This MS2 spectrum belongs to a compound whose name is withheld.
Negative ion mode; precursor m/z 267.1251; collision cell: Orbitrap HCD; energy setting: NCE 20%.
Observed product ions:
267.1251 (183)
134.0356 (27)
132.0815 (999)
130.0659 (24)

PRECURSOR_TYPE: [M-H]-. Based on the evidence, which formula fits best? C15H16N4O. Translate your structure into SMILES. Cc1ccc2c(c1)CCN2C(=O)Nc1cnc(C)nc1.
